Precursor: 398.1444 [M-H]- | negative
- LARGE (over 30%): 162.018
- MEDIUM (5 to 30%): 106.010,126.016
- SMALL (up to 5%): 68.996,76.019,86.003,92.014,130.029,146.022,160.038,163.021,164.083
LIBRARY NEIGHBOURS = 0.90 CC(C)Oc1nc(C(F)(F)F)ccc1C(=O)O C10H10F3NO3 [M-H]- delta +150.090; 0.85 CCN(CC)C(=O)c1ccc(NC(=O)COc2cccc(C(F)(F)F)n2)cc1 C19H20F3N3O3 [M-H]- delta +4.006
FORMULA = C17H20F3N5O3
FRAGMENTS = 162.018 C6H3F3NO-, 146.022 C6H3F3N-, 126.016 C6H2F2N-
SMILES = CCOc1nc(C(F)(F)F)ccc1C(=O)NC1CCc2nc(COC)nn2C1
INSTRUMENT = Bruker timsTOF Pro 2
COLLISION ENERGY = 60 eV
CCS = 196.0
